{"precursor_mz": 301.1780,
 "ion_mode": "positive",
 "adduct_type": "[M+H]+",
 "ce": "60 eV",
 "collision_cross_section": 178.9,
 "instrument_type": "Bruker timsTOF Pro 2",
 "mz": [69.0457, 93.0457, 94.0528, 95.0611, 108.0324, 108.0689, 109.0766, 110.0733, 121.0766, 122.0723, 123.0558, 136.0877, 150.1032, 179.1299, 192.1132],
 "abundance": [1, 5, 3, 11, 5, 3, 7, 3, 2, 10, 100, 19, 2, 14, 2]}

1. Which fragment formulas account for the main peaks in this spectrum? 179.1299 C9H15N4+; 136.0877 C7H10N3+; 123.0558 C6H7N2O+; 122.0723 C6H8N3+; 95.0611 C5H7N2+; 93.0457 C5H5N2+
2. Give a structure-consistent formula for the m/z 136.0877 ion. C7H10N3+
3. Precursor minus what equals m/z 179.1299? C6H6N2O
4. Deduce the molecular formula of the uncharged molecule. C15H20N6O
5. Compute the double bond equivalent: 9
6. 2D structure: CCc1cc(C(=O)N2CCN(c3ccnc(C)n3)CC2)[nH]n1
